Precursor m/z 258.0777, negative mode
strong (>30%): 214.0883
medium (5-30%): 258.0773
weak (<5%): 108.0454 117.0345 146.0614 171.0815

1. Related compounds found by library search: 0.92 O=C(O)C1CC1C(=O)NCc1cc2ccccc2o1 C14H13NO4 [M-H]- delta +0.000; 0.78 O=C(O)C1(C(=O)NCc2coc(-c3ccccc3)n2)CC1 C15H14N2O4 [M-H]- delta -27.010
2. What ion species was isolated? [M-H]-
3. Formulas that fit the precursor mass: C9H16F3NO2S (-1.6 ppm), C14H13NO4 (+2.0 ppm), C12H18FNS2 (-5.8 ppm), C9H13F4NO3 (+7.0 ppm); 21 CHNOPSFCl formulas within 10 ppm
4. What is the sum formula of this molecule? C14H13NO4
5. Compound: 1-{[(1-benzofuran-2-yl)methyl]carbamoyl}cyclopropane-1-carboxylic acid
6. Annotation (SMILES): O=C(O)C1(C(=O)NCc2cc3ccccc3o2)CC1
7. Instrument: Bruker timsTOF Pro 2
8. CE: 20 eV
9. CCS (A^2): 165.3
